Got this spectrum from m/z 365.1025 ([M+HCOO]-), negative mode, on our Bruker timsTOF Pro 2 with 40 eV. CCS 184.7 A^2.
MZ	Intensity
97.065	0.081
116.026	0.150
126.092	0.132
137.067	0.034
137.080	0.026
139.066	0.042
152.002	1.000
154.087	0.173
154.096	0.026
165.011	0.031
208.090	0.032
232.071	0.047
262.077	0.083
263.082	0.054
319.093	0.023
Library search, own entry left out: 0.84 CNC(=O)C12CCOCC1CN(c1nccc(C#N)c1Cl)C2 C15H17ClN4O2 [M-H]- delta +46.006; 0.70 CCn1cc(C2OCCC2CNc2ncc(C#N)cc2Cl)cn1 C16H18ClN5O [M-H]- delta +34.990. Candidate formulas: C15H17ClN4O2 (+0.9 ppm), C13H22ClN2O3P (-4.2 ppm), C15H22ClFO2S (+9.3 ppm), C12H21ClN4O2S (-9.6 ppm); 72 CHNOPSFCl formulas within 10 ppm. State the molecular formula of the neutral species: C15H17ClN4O2. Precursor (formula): C16H18ClN4O4-. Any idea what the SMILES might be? CNC(=O)C12CCOCC1CN(c1ncc(C#N)cc1Cl)C2.
